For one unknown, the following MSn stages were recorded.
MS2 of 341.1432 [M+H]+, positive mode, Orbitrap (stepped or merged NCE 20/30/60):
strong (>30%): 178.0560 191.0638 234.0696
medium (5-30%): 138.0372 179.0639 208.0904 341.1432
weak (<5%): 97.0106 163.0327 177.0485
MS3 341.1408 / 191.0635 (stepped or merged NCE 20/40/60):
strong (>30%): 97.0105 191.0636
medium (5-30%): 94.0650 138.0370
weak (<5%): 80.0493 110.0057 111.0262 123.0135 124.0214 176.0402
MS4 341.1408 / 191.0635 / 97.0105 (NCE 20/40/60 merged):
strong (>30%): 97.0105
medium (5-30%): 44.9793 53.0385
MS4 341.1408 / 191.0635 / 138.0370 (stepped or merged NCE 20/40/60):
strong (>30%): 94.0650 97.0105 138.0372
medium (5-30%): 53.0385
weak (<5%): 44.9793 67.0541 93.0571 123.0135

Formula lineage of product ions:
C18H21N4OS+, minus C8H10N2O gives C10H11N2S+, minus C3H3N gives C7H8NS+
Elemental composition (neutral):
C18H20N4OS
What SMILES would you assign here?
Cc1ccccc1NC(=O)NCCc1nc(-c2cccs2)cn1C
